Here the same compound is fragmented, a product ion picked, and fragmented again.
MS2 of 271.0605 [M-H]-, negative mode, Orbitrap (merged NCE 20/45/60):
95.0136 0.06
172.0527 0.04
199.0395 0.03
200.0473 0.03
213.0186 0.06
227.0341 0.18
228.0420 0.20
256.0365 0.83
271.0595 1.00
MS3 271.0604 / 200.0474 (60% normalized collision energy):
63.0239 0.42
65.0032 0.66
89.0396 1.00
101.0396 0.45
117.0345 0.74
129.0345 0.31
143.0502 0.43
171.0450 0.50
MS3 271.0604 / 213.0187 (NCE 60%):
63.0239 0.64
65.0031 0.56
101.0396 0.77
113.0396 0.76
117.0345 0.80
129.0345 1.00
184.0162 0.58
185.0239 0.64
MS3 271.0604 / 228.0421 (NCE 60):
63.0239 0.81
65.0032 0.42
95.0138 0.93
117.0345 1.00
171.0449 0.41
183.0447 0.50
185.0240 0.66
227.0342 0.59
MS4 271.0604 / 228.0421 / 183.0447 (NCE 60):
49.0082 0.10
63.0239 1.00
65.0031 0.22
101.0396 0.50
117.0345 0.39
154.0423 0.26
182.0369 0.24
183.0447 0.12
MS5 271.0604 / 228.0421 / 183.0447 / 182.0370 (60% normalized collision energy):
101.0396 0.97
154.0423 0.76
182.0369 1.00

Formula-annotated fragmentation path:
C15H11O5-, minus C3H3O2 gives C12H8O3-
C15H11O5-, minus C3H6O gives C12H5O4-
C15H11O5-, minus C2H3O gives C13H8O4-, minus CHO2 gives C12H7O2-, minus H gives C12H6O2-
formula: C15H12O5
class: Benzopyrans / 1-benzopyrans
smiles: Oc1cc(OC)cc2oc3cc(O)cc(C)c3c(=O)c12
name: Griseoxanthone C
reported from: Penicillium griseofulvum, Penicillium concentricum, Penicillium canescens
